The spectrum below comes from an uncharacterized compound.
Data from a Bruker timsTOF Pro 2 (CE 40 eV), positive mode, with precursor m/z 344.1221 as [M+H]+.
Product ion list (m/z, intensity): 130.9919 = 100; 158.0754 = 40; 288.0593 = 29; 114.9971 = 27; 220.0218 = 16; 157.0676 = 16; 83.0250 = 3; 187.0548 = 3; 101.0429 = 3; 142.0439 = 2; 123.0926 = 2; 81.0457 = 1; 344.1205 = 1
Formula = C13H21N5O2S2
Rdbe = 6
Groups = aniline nitrogen, sulfonamide, pyrazole
Name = 1-tert-butyl-N-[5-(2-methylpropyl)-1,3,4-thiadiazol-2-yl]-1H-pyrazole-4-sulfonamide
Smiles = CC(C)Cc1nnc(NS(=O)(=O)c2cnn(C(C)(C)C)c2)s1
